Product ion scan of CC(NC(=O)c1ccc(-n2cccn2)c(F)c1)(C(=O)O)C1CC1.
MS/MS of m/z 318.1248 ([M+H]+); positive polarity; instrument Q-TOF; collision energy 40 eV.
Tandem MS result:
84.0809 2 C5H10N+
133.0460 5
134.0409 10
141.0455 4
161.0517 29 C9H6FN2+
163.0671 5 C9H8FN2+
189.0470 100 C10H6FN2O+
206.0724 7 C10H9FN3O+
Ion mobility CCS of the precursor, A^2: 245.8
